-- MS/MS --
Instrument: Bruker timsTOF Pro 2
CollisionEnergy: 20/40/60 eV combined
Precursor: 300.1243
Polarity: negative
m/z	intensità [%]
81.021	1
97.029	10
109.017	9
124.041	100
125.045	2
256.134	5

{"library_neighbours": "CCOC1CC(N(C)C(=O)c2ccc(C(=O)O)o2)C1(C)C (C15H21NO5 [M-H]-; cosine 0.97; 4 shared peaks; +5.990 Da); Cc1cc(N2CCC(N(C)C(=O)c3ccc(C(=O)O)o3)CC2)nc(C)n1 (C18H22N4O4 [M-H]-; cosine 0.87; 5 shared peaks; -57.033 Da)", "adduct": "[M-H]-", "candidate_formulas": "C17H19NO4 (+0.6 ppm), C11H25Cl2N3O2 (-2.7 ppm), C15H24FNS2 (-6.1 ppm), C7H21Cl2N9 (+6.2 ppm), C12H25F2NOS2 (-9.9 ppm); 32 CHNOPSFCl formulas within 10 ppm", "formula": "C17H19NO4", "neutral_losses": "CO2 (carbon dioxide) to 256.134", "groups": "carboxylic acid, amide, benzene ring, furan", "smiles": "c1cc(CC(C)N(C)C(=O)c2ccc(C(=O)O)o2)ccc1C"}
